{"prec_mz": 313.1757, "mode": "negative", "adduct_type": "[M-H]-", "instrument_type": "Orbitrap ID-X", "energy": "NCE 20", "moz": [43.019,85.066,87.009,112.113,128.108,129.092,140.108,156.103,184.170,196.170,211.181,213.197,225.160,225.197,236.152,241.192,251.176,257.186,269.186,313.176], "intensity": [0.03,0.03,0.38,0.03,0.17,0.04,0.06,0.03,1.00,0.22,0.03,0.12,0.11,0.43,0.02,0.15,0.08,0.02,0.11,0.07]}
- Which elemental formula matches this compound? C15H26N2O5
- Which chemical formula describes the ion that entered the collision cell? C15H25N2O5-
- Annotated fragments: 269.186 C14H25N2O3-, 241.192 C13H25N2O2-, 225.197 C13H25N2O-, 225.160 C12H21N2O2-, 213.197 C12H25N2O-, 184.170 C11H22NO-, 128.108 C7H14NO-, 87.009 C3H3O3-
- Class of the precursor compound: Carboxylic acids and derivatives / Amino acids, peptides, and analogues
- SMILES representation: C(=O)(NCCC(C)C)C(CC(C)C)NC(=O)C1OC1C(=O)O
- Identity: e-64c
